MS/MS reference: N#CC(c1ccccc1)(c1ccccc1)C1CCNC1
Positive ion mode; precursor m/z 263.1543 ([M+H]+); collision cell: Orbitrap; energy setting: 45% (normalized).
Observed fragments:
70.0647:0.36
71.0725:1.00
91.0537:0.15
107.0850:0.06
129.0694:0.07
167.0851:0.17
192.0804:0.06
263.1537:0.11
